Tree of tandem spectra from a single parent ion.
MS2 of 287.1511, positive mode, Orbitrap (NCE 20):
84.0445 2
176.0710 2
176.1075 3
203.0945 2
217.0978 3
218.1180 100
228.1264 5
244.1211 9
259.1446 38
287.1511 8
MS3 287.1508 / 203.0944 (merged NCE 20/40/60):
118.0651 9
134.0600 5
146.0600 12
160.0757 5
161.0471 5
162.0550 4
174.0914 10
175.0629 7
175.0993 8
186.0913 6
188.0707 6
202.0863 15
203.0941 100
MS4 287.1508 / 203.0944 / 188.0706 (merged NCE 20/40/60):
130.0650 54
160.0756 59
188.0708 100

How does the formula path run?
C15H19N4O2+, minus C3H6N3 gives C12H13NO2+, minus CH3 gives C11H10NO2+
- What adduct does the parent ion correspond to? [M+H]+
- Which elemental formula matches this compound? C15H18N4O2
- Structure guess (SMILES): O(C)c1ccc2c(c1)CCCCN2C(=O)c1cn(C)nn1
